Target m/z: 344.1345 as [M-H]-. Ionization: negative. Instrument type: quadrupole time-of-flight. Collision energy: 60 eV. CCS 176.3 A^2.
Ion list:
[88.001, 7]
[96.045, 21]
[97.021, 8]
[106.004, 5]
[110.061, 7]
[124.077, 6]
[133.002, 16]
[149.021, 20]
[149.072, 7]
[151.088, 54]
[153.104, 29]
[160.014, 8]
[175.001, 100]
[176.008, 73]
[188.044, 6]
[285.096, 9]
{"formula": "C14H18F3N5O2", "smiles": "CN1CC2C(CCCN2C(=O)Nc2cnn(C)c2C(F)(F)F)C1=O"}
